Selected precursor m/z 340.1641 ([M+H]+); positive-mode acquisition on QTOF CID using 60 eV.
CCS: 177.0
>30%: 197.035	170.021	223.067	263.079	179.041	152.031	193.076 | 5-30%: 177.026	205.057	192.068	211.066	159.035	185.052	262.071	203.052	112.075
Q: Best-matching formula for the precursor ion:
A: C17H21F3N3O+
Q: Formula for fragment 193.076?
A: C13H9N2+
Q: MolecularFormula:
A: C17H20F3N3O
Q: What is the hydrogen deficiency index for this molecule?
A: 8
Q: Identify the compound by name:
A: 1-[4-cyano-2-(trifluoromethyl)phenyl]-N-(propan-2-yl)piperidine-4-carboxamide
Q: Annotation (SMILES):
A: CC(C)NC(=O)C1CCN(c2ccc(C#N)cc2C(F)(F)F)CC1
